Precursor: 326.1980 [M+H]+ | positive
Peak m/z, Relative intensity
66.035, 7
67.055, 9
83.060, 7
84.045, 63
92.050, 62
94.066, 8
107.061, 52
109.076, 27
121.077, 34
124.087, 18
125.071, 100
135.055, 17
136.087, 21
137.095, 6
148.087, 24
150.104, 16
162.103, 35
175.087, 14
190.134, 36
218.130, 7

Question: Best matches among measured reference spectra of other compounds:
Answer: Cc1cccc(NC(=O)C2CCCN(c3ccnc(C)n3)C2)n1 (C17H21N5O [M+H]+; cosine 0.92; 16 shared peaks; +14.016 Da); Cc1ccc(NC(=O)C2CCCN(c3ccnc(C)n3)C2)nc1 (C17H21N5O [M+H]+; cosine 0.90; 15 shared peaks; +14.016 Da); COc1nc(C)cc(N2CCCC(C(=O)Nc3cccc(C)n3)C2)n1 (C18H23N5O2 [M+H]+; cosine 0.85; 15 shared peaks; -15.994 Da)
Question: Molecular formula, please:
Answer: C18H23N5O
Question: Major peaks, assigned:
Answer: 190.134 C11H16N3+; 162.103 C9H12N3+; 125.071 C6H9N2O+; 121.077 C7H9N2+; 109.076 C6H9N2+; 107.061 C6H7N2+; 92.050 C6H6N+; 84.045 C4H6NO+
Question: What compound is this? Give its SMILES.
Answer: Cc1cccc(NC(=O)C2CCCN(c3cc(C)nc(C)n3)C2)n1
Question: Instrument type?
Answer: Bruker timsTOF Pro 2
Question: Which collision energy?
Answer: 60 eV
Question: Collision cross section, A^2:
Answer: 183.5
